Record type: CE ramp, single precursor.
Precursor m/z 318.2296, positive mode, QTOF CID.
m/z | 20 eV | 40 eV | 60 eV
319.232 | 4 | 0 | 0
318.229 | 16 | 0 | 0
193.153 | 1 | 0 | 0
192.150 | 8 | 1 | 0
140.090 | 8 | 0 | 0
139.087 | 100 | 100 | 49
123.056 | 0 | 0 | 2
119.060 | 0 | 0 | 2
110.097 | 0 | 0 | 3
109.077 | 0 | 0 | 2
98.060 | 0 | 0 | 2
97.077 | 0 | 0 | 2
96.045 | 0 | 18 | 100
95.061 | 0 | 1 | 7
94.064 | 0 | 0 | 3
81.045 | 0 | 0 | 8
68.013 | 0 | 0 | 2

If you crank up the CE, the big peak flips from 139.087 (C7H11N2O+) to 96.045 (C5H6NO+).
1. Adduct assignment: [M+H]+
2. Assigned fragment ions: 139.087 C7H11N2O+; 96.045 C5H6NO+
3. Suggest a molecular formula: C17H27N5O
4. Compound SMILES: Cn1nccc1C1C(CN(C)Cc2cc(C)on2)CCCN1C
